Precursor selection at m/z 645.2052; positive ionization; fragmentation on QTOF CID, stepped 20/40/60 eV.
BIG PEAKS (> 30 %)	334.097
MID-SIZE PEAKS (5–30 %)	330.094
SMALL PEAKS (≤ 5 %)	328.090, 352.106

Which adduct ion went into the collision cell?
[2M+Na]+
Which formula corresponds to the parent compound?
C17H14FN3O2
Anyone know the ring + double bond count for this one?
12
